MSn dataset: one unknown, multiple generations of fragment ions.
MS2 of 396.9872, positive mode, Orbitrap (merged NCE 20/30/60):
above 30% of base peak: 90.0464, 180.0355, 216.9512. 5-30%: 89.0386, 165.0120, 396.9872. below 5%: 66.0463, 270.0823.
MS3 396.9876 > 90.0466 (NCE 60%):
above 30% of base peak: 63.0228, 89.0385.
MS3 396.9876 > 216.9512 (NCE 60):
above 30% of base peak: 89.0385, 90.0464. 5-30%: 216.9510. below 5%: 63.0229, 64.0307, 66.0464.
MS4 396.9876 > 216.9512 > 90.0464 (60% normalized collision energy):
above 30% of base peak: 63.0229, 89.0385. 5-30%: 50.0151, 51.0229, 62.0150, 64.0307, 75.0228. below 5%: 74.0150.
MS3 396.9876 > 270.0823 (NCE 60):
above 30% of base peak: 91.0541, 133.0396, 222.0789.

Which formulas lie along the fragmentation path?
C15H14IN2OS+ -(C8H8IN2OS)-> C7H6+
C15H14IN2OS+ -(C8H8N2OS)-> C7H6I+ -(I)-> C7H6+
C15H14IN2OS+ -(I)-> C15H14N2OS+
{"adduct": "[M+H]+", "formula": "C15H13IN2OS", "smiles": "COc1ccc2nc(SCc3cccc(I)c3)[nH]c2c1", "name": "2-{[(3-IODOPHENYL)METHYL]SULFANYL}-5-METHOXY-1H-1,3-BENZODIAZOLE"}
